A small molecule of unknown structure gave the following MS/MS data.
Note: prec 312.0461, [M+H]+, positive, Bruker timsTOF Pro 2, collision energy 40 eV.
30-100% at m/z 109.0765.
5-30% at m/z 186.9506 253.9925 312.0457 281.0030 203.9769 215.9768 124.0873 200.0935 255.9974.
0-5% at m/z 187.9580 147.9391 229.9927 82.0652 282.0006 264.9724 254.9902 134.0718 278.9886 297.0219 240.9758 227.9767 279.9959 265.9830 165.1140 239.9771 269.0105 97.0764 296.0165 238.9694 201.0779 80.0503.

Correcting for [M+H]+, the parent compound comes out at 312.0461 - 1.0073 = 311.0388 Da.
Elemental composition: C11H14BrN5O, +2.1 ppm, RDBE 7.
Key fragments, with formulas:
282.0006 C9H9BrN5O+, loss of C2H6
281.0030 C10H10BrN4O+, loss of CH5N
278.9886 C10H8BrN4O+, loss of CH7N
264.9724 C9H6BrN4O+, loss of C2H9N
203.9769 C5H7BrN3O+, loss of C6H8N2
200.0935 C10H10N5+, loss of CH5BrO
186.9506 C5H4BrN2O+, loss of C6H11N3
124.0873 C6H10N3+, loss of C5H5BrN2O
109.0765 C6H9N2+, loss of C5H6BrN3O
Substructure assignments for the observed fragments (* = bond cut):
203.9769 *Nc1ncc(Br)c(OC)n1
200.0935 *c1cnc(Nc2c(C)nn(C)c2C)nc1*
186.9506 *c1ncc(Br)c(OC)n1
124.0873 *Nc1c(C)nn(C)c1C
All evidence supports C11H14BrN5O with the connectivity COc1nc(Nc2c(C)nn(C)c2C)ncc1Br.
